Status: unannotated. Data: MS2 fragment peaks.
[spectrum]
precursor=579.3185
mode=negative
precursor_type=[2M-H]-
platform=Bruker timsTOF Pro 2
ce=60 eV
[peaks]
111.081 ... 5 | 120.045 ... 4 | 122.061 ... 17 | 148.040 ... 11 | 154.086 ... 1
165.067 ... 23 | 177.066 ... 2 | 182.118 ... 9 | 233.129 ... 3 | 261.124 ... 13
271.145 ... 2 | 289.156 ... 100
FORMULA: C16H22N2O3
SMILES: O=C(CCc1ccc(=O)[nH]c1)N1CCC(O)C12CCCC2
NAME: 5-(3-{4-hydroxy-1-azaspiro[4.4]nonan-1-yl}-3-oxopropyl)-1,2-dihydropyridin-2-one
